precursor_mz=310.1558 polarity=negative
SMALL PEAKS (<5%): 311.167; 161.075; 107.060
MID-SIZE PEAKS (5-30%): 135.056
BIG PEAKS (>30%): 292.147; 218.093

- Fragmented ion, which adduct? [M-H]-
- Possible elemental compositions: C18H21N3O2 (-1.0 ppm), C11H21N9S (-3.2 ppm), C14H17N9 (+7.7 ppm); 25 CHNOPSFCl formulas within 10 ppm
- From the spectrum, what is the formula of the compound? C18H21N3O2
- State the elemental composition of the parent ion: C18H20N3O2-
- Exercise: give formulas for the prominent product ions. 292.147 C18H18N3O-, 218.093 C11H12N3O2-, 135.056 C7H7N2O-
- Suggested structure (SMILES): C=CCNC(=O)c1ccc(NCC(O)Cc2ccccc2)nc1
- Instrument: Bruker timsTOF Pro 2
- Collision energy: 20 eV
- Collision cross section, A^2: 185.4
